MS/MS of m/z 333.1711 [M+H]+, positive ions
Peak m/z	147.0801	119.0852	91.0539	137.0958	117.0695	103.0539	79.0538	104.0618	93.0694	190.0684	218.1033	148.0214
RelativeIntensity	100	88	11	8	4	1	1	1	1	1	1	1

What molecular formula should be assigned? C20H20N4O
Formula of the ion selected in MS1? C20H21N4O+
Which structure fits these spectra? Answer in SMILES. Cc1cc(C)c(C(=O)NCc2nccnc2-c2cccnc2)c(C)c1
Q: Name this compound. 2,4,6-trimethyl-N-{[3-(pyridin-3-yl)pyrazin-2-yl]methyl}benzamide
Which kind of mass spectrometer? Orbitrap ID-X
CE: 60% (normalized)
